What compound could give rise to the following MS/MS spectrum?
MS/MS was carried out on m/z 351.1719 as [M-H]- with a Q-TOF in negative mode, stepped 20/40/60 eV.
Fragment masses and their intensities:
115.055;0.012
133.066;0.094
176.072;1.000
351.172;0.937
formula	C21H24N2O3
smiles	CC(C)C(=O)Nc1ccc(CNC(=O)C2OCCc3ccccc32)cc1
